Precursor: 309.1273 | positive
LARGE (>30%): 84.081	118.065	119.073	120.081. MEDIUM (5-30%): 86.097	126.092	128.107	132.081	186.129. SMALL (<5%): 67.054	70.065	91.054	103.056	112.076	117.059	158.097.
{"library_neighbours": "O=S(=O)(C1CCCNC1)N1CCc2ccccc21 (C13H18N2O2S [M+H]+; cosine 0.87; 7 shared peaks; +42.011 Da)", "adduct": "[M+H]+", "neutral_mass": "308.1195", "candidate_formulas": "C15H20N2O3S (+1.8 ppm), C20H17FO2 (-4.0 ppm), C16H21O4P (+7.4 ppm), C17H18F2O3 (-7.7 ppm); 42 CHNOPSFCl formulas within 10 ppm", "formula": "C15H20N2O3S", "fragments": "126.092 C7H12NO+, 120.081 C8H10N+, 119.073 C8H9N+, 118.065 C8H8N+, 84.081 C5H10N+", "diagnostic_ions": "91.054 = benzyl/tropylium, 84.081 = tetrahydropyridinium (piperidine type)", "groups": "amide, aniline nitrogen, sulfonamide, benzene ring, piperidine", "smiles": "CC(=O)N1CCCC(S(=O)(=O)N2CCc3ccccc32)C1", "instrument": "Bruker timsTOF Pro 2", "collision_energy": "40 eV", "ccs": "165.3"}
